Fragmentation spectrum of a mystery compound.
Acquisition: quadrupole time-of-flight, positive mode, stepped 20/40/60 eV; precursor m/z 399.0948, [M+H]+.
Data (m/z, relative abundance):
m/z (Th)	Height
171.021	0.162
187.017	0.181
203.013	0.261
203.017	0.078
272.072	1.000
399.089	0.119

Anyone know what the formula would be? C13H17F3N4O5S
Structure, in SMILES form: Cn1cc(S(=O)(=O)N2CCCC2C(=O)NCC(F)(F)F)c(=O)n(C)c1=O
